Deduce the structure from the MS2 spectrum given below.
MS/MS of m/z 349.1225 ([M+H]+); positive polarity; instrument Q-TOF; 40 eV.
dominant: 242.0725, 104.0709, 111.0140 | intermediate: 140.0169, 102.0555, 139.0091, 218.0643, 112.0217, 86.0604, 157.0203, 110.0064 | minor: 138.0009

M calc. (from [M+H]+): 349.1225 - 1.0073 = 348.1152 Da
At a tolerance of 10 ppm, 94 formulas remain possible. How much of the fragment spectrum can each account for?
C10H26ClN4O3PS +0.1 ppm, 86%
C10H20N8O2S2 +0.5 ppm, 95%
C14H21FN2O5S -0.9 ppm, 93%
C9H22ClFN6O3S +1.6 ppm, 83%
C17H20N2O4S +2.4 ppm, 100%
Since C17H20N2O4S explains more fragment intensity than any rival, it was chosen (+2.4 ppm, RDBE 9).
Peak-by-peak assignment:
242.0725 C10H14N2O3S+, loss of C7H7O
218.0643 C12H12NOS+, loss of C5H9NO3
140.0169 C6H6NOS+, loss of C11H15NO3
139.0091 C6H5NOS+, loss of C11H16NO3
111.0140 C5H5NS+, loss of C12H16NO4
104.0709 C4H10NO2+, loss of C13H11NO2S
102.0555 C4H8NO2+, loss of C13H13NO2S
Fragments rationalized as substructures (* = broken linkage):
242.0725 *Cc1nc(CC(=O)N2CC(O)C(O)C2)cs1
218.0643 *Cc1csc(COc2ccc(C)cc2)n1
140.0169 *Cc1nc(CC(*)=O)cs1
139.0091 *Cc1nc(CC(*)=O)cs1
The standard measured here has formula C17H20N2O4S and structure c1(OCc2nc(CC(=O)N3CC(O)C(O)C3)cs2)ccc(C)cc1.
